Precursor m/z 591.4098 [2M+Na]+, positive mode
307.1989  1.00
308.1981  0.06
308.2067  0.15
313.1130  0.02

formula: C15H28N2O3
instrument: Bruker timsTOF Pro 2
collision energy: 20 eV
ccs: 250.4
